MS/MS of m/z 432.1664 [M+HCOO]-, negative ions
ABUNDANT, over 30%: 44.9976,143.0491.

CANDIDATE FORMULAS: C21H25NO6 (0.0 ppm), C13H29N3O8S (+1.7 ppm), C14H31ClN3O5P (-2.0 ppm), C15H26F4N3O2P (-4.3 ppm), C10H27ClN9O3P (+4.9 ppm); 41 CHNOPSFCl formulas within 5 ppm
FORMULA: C21H25NO6
FRAGMENTS: 44.9976 CHO2-
RDBE: 10
CLASS: Organoheterocyclic compounds / Pyranodioxins
GROUPS: amide; alcohol; benzene ring
SMILES: CC(=O)NC1C(Oc2cccc3ccccc23)OC2COC(C)(C)OC2C1O
INSTRUMENT: Orbitrap ID-X
COLLISION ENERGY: 60% (normalized)
